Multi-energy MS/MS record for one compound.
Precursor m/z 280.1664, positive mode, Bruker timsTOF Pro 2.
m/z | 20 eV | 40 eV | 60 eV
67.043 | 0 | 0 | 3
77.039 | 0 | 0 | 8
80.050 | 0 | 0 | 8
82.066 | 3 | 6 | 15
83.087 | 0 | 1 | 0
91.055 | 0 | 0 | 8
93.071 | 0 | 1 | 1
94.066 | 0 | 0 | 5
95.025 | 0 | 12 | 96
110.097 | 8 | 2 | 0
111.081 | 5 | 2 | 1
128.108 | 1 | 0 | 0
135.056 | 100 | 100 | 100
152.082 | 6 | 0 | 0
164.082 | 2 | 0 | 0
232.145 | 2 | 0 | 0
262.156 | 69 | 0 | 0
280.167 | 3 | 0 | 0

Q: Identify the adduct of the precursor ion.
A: [M+H]+
Q: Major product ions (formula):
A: 262.156 C14H20N3O2+, 135.056 C7H7N2O+, 95.025 C4H3N2O+, 82.066 C5H8N+
Q: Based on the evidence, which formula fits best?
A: C14H21N3O3
Q: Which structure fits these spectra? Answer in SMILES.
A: O=C(NCCC1(O)CCCOC1)c1cnn(C2CC2)c1
